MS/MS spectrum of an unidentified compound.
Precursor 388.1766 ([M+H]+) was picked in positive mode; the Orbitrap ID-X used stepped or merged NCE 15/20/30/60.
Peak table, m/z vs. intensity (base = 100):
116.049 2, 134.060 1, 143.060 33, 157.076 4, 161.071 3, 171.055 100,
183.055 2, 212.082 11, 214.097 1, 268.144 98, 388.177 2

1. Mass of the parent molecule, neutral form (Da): 387.1695
2. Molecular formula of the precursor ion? C22H22N5O2+
3. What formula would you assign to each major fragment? 268.144 C16H18N3O+, 212.082 C12H10N3O+, 171.055 C10H7N2O+, 157.076 C10H9N2+, 143.060 C9H7N2+
4. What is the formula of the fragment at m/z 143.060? C9H7N2+
5. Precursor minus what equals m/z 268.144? C6H4N2O
6. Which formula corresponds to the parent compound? C22H21N5O2
7. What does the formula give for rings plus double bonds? 15
8. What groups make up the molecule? amide; nitrile; benzene ring; pyridine; piperidine; pyrazole
9. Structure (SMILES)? N#Cc1ccnc(OCC2CCCN(C(=O)c3cccc(-n4cccn4)c3)C2)c1
